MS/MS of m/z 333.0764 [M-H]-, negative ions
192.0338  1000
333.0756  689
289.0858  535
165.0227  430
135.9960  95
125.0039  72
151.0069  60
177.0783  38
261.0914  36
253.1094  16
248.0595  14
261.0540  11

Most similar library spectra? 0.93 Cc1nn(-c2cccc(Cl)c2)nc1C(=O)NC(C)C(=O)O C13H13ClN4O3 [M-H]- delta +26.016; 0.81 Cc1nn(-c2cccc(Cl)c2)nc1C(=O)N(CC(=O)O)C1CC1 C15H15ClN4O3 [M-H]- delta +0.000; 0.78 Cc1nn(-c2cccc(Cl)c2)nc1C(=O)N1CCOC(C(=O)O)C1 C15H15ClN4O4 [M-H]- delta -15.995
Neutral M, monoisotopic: 334.0833
Candidate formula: C15H15ClN4O3
Annotated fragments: 289.0858 C14H14ClN4O-, 192.0338 C9H7ClN3-, 177.0783 C8H9N4O-
Functional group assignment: carboxylic acid, amide, benzene ring, pyrrolidine, aryl chloride
Which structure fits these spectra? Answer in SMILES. Cc1nn(-c2cccc(Cl)c2)nc1C(=O)N1CCCC1C(=O)O
Which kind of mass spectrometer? Bruker timsTOF Pro 2
Energy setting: stepped 20/40/60 eV
Collision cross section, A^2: 181.3
